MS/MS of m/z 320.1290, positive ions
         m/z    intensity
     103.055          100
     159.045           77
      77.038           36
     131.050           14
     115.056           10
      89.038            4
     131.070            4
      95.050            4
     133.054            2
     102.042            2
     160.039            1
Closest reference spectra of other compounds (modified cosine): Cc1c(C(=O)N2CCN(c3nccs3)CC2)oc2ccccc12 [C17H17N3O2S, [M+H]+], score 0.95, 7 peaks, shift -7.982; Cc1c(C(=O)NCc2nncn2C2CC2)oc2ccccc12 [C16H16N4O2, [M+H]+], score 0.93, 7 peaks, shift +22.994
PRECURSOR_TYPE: [M+H-H2O]+
Possible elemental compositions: C12H21ClFN5O3 (+1.8 ppm), C20H19NO4 (+2.6 ppm), C10H21Cl2N9 (+7.7 ppm), C11H18F3N7S (+7.8 ppm); 56 CHNOPSFCl formulas within 10 ppm
Best-fit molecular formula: C20H19NO4
Main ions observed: 159.045 C10H7O2+; 131.050 C9H7O+; 115.056 C9H7+; 103.055 C8H7+; 77.038 C6H5+
Any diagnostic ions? 77.038 = phenyl
Identify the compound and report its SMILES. Cc1c(C(=O)NCC(C)(C(=O)O)c2ccccc2)oc2ccccc12
Which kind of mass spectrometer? Bruker timsTOF Pro 2
Which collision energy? 60 eV
CCS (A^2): 172.1
